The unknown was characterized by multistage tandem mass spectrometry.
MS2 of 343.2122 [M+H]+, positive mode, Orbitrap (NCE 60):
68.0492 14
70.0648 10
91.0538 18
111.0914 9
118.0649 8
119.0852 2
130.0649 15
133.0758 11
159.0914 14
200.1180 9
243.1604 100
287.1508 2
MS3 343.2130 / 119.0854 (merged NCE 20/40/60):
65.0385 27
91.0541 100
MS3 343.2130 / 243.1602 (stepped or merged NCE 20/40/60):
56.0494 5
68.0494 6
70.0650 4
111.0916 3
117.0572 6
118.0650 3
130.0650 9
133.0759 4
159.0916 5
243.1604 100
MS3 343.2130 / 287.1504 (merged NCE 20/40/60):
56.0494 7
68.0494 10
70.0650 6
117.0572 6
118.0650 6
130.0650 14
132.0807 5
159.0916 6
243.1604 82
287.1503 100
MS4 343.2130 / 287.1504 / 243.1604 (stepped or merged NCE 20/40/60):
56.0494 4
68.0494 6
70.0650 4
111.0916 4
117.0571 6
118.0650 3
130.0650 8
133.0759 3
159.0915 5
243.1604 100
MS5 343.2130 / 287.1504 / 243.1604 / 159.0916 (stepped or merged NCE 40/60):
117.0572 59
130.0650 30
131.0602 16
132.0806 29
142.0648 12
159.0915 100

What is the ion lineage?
C19H27N4O2+, minus C5H8O2 gives C14H19N4+
C19H27N4O2+, minus C4H8 gives C15H19N4O2+, minus CO2 gives C14H19N4+, minus C4H8N2 gives C10H11N2+
Formula	C19H26N4O2
Smiles	Cc1cc(N2CCN(C(=O)OC(C)(C)C)CC2)n(-c2ccccc2)n1
